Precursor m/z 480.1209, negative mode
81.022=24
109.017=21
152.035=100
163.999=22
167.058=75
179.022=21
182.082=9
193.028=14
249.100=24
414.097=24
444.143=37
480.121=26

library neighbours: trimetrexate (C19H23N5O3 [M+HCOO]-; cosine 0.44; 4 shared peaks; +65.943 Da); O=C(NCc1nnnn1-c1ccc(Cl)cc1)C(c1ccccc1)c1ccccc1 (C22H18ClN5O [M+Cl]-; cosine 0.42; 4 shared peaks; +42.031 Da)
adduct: [M+Cl]-
neutral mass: 445.1517
candidate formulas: C25H18F3N5 (+0.2 ppm), C21H24ClN5O4 (-0.4 ppm), C19H28FN3O4S2 (+2.2 ppm), C19H28NO9P (+3.0 ppm), C24H23ClF3N3 (-4.0 ppm); 102 CHNOPSFCl formulas within 5 ppm
formula: C21H24ClN5O4
precursor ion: C21H24Cl2N5O4-
smiles: COc1cc(NC(=O)C2CCCN(c3nnc4ccc(Cl)cn34)C2)cc(OC)c1OC
name: 1-{6-CHLORO-[1,2,4]TRIAZOLO[4,3-A]PYRIDIN-3-YL}-N-(3,4,5-TRIMETHOXYPHENYL)PIPERIDINE-3-CARBOXAMIDE
instrument: Orbitrap ID-X, MSn scans merged into one pseudo-MS2
collision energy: merged NCE 15/20/40/60
